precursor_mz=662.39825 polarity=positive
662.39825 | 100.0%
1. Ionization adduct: [M+Na]+
2. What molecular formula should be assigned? C33H57N3O9
3. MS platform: Orbitrap ID-X
4. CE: NCE 20%
